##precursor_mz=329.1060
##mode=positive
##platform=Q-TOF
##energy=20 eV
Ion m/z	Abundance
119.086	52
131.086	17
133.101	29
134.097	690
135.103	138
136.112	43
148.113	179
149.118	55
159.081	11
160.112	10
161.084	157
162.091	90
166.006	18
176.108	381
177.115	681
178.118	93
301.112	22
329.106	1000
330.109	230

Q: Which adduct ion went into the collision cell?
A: [M+H]+
Q: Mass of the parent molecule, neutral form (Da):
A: 328.0979
Q: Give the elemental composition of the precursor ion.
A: C18H18ClN2O2+
Q: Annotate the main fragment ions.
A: 176.108 C11H14NO+; 148.113 C10H14N+; 134.097 C9H12N+
Q: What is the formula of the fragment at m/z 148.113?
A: C10H14N+
Q: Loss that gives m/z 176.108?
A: C7H4ClNO
Q: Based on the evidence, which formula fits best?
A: C18H17ClN2O2
Q: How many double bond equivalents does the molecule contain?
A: 11
Q: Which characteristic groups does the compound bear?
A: amide; nitrile; benzene ring; aryl chloride
Q: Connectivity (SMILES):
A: Cc1cc(C)c(NC(=O)COc2ccc(C#N)cc2Cl)c(C)c1
